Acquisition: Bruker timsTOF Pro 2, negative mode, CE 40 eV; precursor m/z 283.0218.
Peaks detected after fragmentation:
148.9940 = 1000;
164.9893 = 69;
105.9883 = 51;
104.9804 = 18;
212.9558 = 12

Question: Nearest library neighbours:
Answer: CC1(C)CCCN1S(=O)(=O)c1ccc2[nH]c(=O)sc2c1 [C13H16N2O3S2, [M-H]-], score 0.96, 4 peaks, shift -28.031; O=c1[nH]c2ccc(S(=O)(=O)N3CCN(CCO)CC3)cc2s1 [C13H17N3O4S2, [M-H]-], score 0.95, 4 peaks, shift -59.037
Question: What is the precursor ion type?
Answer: [M-H]-
Question: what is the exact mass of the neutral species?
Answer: 284.0289
Question: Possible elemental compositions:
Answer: C11H12N2O3S2 (+0.5 ppm), C10H12Cl2F2N2O (-1.4 ppm), C14H8F4S (+2.8 ppm), C13H13ClO3S (+5.9 ppm); 58 CHNOPSFCl formulas within 10 ppm
Question: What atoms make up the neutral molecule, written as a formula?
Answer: C11H12N2O3S2
Question: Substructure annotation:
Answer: sulfonamide, benzene ring, thiazole
Question: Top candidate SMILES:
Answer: c1cc(S(=O)(=O)NC2(C)CC2)cc2sc(=O)[nH]c12
